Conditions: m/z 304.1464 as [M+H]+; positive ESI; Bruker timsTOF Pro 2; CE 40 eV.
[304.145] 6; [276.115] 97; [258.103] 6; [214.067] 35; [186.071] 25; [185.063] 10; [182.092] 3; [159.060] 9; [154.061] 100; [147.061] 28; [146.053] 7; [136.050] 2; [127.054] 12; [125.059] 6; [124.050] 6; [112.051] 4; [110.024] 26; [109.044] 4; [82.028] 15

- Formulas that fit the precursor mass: C16H18FN3O2 (+2.7 ppm), C11H18F5N3O (+7.0 ppm), C10H23ClFN3O4 (+9.9 ppm); 27 CHNOPSFCl formulas within 10 ppm
- What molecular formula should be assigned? C16H18FN3O2
- Neutral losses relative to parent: C2H4 (ethylene) to 276.115; C2H6O (ethanol) to 258.103
- SMILES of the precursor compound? CCOc1cc(N2CC(O)CC2c2cccc(F)c2)ncn1
